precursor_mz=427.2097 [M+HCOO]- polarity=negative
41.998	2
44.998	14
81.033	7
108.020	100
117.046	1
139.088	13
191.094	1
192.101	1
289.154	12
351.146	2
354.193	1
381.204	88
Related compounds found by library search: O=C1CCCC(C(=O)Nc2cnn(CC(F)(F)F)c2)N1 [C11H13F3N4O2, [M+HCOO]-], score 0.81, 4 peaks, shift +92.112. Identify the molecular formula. C20H26N6O2. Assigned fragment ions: 381.204 C20H25N6O2-, 139.088 C7H11N2O-, 108.020 C4H2N3O-, 81.033 C3H3N3-. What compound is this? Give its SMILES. n1ccc(Cn2cc(NC(=O)C3CCCN(C(=O)N4CCCC4)C3)cn2)cc1. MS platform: Orbitrap ID-X, MSn scans merged into one pseudo-MS2. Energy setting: merged NCE 15/20/40/60.
